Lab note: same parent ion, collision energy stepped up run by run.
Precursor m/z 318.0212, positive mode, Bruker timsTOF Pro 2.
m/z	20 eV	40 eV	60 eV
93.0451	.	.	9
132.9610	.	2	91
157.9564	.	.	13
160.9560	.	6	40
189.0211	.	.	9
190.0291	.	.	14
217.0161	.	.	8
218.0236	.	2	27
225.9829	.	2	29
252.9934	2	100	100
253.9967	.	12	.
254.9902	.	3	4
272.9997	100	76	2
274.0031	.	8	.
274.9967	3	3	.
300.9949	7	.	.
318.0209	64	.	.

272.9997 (C11H8Cl2FN2O+) rules the low-energy spectrum, and 252.9934 (C11H7Cl2N2O+) rules the high-energy one.
Adduct	[M+H]+
Formula	C12H10Cl2FN3O2
Smiles	NC(=O)C1CC(F)CN1c1nc2cc(Cl)cc(Cl)c2o1
